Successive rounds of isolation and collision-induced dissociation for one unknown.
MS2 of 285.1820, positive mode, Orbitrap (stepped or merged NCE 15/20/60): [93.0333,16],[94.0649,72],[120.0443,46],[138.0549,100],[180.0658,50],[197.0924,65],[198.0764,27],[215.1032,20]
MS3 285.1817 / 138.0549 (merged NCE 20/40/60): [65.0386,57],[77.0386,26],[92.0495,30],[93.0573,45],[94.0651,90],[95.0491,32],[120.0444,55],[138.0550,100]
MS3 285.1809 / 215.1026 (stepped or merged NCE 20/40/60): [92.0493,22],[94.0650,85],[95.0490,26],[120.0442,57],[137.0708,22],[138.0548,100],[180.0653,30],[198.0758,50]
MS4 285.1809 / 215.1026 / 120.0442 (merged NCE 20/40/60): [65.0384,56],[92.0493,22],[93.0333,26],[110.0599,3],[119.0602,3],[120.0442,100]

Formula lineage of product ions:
C14H25N2O4+, minus C7H17NO2 gives C7H8NO2+
C14H25N2O4+, minus C5H10 gives C9H15N2O4+, minus C2H9NO3 gives C7H6NO+
The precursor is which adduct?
[M+H]+
Give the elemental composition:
C14H24N2O4
What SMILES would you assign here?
CCC(CC)OC1C=C(C(=O)O)CC(N)C1NC(C)=O
What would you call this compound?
Oseltamivir acid
